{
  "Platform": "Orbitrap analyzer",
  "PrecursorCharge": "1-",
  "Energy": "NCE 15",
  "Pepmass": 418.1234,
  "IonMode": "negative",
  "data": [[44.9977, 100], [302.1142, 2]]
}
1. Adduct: [M+HCOO]-
2. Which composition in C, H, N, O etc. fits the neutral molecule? C16H18F3N3O4
3. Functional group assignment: amide; alcohol; furan; trifluoromethyl
4. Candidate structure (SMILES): O=C(CCc1nc(-c2ccoc2)no1)N1CCCC(O)(C(F)(F)F)CC1
